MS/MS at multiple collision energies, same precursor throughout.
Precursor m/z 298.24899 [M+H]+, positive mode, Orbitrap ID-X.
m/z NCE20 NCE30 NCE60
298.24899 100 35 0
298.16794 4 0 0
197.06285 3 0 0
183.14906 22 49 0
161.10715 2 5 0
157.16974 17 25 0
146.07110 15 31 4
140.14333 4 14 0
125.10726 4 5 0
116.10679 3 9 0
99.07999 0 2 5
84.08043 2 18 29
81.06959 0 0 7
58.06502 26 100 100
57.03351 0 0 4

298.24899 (C16H32N3O2+) dominates at low energy and 58.06502 (C3H8N+) at high energy.
- Give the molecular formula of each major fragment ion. 183.14906 C10H19N2O+; 157.16974 C9H21N2+; 140.14333 C9H18N+; 84.08043 C5H10N+; 58.06502 C3H8N+
- Chemical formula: C16H31N3O2
- Identify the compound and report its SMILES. CC1(C)CC(NC(=O)NC2(C)CCCOC2)CC(C)(C)N1
- Compound: 1-(3-methyloxan-3-yl)-3-(2,2,6,6-tetramethylpiperidin-4-yl)urea
